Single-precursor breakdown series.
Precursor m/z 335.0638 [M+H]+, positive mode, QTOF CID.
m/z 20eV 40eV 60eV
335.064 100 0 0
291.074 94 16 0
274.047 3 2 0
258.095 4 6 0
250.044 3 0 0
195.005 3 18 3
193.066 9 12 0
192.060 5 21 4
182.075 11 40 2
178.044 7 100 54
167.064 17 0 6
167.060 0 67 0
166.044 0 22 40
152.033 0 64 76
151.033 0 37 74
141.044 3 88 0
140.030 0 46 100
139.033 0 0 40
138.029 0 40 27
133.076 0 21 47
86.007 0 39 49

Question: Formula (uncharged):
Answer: C14H14N4O2S2
Question: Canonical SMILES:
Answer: CN(c1nc(Cn2nc(-c3cccs3)oc2=O)cs1)C1CC1
Question: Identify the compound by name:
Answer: 3-({2-[cyclopropyl(methyl)amino]-1,3-thiazol-4-yl}methyl)-5-(thiophen-2-yl)-2,3-dihydro-1,3,4-oxadiazol-2-one
